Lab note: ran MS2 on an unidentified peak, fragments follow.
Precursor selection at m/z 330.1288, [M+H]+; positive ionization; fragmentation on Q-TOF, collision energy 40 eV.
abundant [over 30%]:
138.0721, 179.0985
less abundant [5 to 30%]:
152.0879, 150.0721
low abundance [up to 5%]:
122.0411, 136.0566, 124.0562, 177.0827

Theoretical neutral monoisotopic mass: 329.1209. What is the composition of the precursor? C14H21FN3O3S+. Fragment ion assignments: 179.0985 C10H12FN2+, 152.0879 C9H11FN+, 150.0721 C9H9FN+, 138.0721 C8H9FN+. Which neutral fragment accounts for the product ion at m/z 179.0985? C4H9NO3S. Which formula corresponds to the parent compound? C14H20FN3O3S. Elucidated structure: O=S(=O)(N1CCOCC1)N1CCN(c2ccc(F)cc2)CC1.
